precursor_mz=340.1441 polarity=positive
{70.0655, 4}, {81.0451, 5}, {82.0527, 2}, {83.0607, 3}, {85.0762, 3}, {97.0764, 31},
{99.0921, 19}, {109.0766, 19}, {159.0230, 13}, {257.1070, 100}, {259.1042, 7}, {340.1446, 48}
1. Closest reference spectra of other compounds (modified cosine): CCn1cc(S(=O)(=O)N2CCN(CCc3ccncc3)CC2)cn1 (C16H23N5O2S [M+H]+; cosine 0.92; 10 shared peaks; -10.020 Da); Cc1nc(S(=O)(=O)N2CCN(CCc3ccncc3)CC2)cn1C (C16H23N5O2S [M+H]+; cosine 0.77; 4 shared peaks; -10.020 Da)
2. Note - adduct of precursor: [M+H]+
3. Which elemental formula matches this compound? C14H21N5O3S
4. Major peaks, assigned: 257.1070 C10H17N4O2S+; 109.0766 C6H9N2+; 97.0764 C5H9N2+
5. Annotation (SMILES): C#CCNC(=O)CN1CCN(S(=O)(=O)c2cnn(CC)c2)CC1
6. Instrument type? Bruker timsTOF Pro 2
7. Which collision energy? stepped 20/40/60 eV
8. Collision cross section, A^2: 186.6
